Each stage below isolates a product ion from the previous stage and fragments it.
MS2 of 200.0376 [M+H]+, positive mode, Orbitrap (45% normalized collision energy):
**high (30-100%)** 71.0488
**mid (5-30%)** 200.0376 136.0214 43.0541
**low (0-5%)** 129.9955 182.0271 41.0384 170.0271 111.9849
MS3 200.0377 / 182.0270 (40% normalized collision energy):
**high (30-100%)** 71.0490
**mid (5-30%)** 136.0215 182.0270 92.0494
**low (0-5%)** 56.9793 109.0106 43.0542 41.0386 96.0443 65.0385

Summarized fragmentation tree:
C8H10NO3S+, minus H2O gives C8H8NO2S+
Question: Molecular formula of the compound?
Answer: C8H9NO3S
Question: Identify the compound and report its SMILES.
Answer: O=C(O)c1csc(C2CCCO2)n1
Question: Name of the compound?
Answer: 2-(oxolan-2-yl)-1,3-thiazole-4-carboxylic acid
